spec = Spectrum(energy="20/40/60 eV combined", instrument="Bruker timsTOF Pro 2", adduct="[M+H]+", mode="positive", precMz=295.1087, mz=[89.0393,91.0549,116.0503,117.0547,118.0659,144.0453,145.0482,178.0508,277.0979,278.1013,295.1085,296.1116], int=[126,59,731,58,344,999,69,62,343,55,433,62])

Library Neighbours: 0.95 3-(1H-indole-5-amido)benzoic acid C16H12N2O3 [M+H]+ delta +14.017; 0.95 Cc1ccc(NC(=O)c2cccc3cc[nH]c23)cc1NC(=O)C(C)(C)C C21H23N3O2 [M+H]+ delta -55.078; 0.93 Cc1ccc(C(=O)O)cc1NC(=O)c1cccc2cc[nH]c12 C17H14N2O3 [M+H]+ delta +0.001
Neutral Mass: 294.1004
Formula: C17H14N2O3
Smiles: Cc1ccc(C(=O)O)cc1NC(=O)c1ccc2cc[nH]c2c1
